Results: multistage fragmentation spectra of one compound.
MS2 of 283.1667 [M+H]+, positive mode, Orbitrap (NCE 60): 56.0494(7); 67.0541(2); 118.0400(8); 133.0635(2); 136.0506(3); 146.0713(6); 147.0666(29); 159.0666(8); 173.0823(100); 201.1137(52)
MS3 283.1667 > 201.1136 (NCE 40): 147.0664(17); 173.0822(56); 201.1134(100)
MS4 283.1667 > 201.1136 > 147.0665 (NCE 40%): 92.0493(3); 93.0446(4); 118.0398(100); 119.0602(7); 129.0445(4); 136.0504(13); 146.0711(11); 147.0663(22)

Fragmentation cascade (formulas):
C15H19N6+ -(C4H6N2)-> C11H13N4+ -(C4H6)-> C7H7N4+
{"formula": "C15H18N6", "smiles": "c12ncnc(N3CCCC(n4cc(C)cn4)C3)c1cc[nH]2"}
